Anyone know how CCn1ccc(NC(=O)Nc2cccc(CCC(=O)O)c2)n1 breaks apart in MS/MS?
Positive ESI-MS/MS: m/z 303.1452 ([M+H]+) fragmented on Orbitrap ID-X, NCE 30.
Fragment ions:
strong (>30%): 112.087 [C5H10N3+] 138.066 [C6H8N3O+] 148.075 [C9H10NO+]
medium (5-30%): 106.065 [C7H8N+] 120.080 [C8H10N+] 166.086 [C9H12NO2+] 174.055 [C10H8NO2+]
weak (<5%): 110.035 [C4H4N3O+]
